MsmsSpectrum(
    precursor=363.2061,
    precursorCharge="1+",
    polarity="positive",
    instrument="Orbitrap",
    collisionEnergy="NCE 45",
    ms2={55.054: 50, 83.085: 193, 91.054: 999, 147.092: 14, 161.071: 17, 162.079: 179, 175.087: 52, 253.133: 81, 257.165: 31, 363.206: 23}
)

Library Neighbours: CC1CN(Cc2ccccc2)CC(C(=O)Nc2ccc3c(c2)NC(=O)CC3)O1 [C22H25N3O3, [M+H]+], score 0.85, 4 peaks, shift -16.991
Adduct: [M+H]+
Neutral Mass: 362.1994
Candidate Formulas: C23H26N2O2 (-1.7 ppm), C18H29F3N2S (-4.2 ppm), C17H31ClN2O4 (+4.4 ppm); 21 CHNOPSFCl formulas within 5 ppm
Formula: C23H26N2O2
Groups: amide, lactam, benzene ring
Smiles: C(=O)(Nc1ccc2c(c1)CCC(=O)N2Cc1ccccc1)C1CCCCC1
